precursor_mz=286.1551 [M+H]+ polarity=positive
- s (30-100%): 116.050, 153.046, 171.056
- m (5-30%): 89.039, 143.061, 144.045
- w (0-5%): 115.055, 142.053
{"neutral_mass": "285.1477", "formula": "C16H19N3O2", "fragments": "171.056 C10H7N2O+; 153.046 C10H5N2+; 143.061 C9H7N2+; 116.050 C8H6N+; 89.039 C7H5+", "groups": "amide; benzene ring; pyrazole", "name": "2-methyl-4-[2-(1H-pyrazol-4-yl)benzoyl]-1,4-oxazepane", "smiles": "c1[nH]ncc1-c1ccccc1C(=O)N1CCCOC(C)C1", "instrument": "Bruker timsTOF Pro 2", "collision_energy": "40 eV", "ccs": "163.6"}
